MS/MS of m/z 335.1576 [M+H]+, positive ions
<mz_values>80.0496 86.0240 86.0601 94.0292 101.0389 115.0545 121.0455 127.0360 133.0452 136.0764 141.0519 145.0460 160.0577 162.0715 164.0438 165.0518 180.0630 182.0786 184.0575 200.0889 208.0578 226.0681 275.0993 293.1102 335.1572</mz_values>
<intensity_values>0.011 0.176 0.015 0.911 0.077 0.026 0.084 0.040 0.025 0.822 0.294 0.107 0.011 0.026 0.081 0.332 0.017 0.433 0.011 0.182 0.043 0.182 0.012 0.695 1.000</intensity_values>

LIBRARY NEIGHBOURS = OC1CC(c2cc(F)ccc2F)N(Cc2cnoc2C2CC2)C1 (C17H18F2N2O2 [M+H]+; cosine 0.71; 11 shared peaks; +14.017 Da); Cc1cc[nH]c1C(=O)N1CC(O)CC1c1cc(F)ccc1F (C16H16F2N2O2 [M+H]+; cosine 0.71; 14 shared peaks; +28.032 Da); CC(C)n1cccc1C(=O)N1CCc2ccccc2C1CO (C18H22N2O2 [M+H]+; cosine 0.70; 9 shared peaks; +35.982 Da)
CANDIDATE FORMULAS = C20H24ClFO (+1.1 ppm), C16H25F2O3P (-1.8 ppm), C18H20F2N2O2 (+3.1 ppm), C12H22F4N2O4 (-3.7 ppm), C17H28ClFOS (-9.0 ppm); 50 CHNOPSFCl formulas within 10 ppm
FORMULA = C18H20F2N2O2
SMILES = CC(C)n1cccc1C(=O)N1CC(O)CC1c1cc(F)ccc1F
NAME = 5-(2,5-difluorophenyl)-1-[1-(propan-2-yl)-1H-pyrrole-2-carbonyl]pyrrolidin-3-ol
INSTRUMENT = Bruker timsTOF Pro 2
COLLISION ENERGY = stepped 20/40/60 eV
CCS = 172.4
